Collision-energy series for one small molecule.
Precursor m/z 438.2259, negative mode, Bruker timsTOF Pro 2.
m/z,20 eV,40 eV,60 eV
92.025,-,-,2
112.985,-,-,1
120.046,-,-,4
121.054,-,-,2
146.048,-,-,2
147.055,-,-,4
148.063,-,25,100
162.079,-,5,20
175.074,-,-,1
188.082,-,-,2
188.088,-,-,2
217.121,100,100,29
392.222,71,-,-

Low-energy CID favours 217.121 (C10H13N6-), whereas high-energy CID favours 148.063 (C6H6N5-).
Adduct: [M+HCOO]-
Formula: C21H27N7O
Smiles: c1(N2CCN(C(=O)NC(C)c3cc(C)cc(C)c3)CC2)ncnc2c1cnn2C
Name: N-[1-(3,5-dimethylphenyl)ethyl]-4-{1-methyl-1H-pyrazolo[3,4-d]pyrimidin-4-yl}piperazine-1-carboxamide
